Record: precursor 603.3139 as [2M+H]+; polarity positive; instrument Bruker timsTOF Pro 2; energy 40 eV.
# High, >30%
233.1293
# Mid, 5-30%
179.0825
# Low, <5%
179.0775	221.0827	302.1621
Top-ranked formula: C15H19N5O2
Structure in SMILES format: CN(CCn1cnnc1)C(=O)c1ccnc(OC2CCC2)c1
